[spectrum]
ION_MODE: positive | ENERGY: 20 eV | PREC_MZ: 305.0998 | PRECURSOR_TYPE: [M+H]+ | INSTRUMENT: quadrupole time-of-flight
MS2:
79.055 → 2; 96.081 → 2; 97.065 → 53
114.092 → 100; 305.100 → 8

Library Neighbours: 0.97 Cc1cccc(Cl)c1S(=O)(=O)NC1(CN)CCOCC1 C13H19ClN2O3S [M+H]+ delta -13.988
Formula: C12H20N2O3S2
Rdbe: 4
Smiles: Cc1cc(S(=O)(=O)NC2(CN)CCOCC2)sc1C
